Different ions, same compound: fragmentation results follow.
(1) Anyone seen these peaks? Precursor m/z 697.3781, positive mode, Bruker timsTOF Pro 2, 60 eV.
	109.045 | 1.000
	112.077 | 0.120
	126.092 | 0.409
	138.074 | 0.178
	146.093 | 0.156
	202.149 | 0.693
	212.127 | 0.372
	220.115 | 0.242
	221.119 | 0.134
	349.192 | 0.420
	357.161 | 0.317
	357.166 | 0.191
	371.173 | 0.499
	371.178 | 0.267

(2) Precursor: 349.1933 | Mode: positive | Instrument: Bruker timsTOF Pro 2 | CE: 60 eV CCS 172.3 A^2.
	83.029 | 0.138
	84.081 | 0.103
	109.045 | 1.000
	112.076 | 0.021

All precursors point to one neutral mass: 348.1854 from 697.3781 as [2M+H]+; 348.1860 from 349.1933 as [M+H]+.
State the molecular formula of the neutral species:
C19H25FN2O3
Main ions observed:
from the [2M+H]+ precursor, 349.192 C19H26FN2O3+; 212.127 C11H18NO3+; 126.092 C7H12NO+; 112.077 C6H10NO+; 109.045 C7H6F+
2D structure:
CC1(C(=O)N2CCCC(OCc3ccccc3F)C2)CCC(=O)NC1
